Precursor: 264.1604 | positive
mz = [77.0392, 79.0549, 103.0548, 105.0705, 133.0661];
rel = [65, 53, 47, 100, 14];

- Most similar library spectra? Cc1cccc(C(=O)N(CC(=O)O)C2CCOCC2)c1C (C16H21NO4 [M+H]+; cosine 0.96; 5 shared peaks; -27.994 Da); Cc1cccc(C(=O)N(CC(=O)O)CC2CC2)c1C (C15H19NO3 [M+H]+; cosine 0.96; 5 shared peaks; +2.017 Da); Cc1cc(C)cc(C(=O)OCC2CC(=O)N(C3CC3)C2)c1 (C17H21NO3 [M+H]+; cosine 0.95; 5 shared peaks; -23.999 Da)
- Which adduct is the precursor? [M+H]+
- Which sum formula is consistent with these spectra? C15H21NO3
- Peak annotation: 133.0661 C9H9O+, 105.0705 C8H9+, 103.0548 C8H7+, 77.0392 C6H5+
- Calc. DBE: 6
- Structure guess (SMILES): COCC1CN(C(=O)c2ccc(C)c(C)c2)CCO1
- Name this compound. 4-(3,4-dimethylbenzoyl)-2-(methoxymethyl)morpholine
- Which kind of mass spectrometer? Bruker timsTOF Pro 2
- Collision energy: 60 eV
- Collision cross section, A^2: 161.2
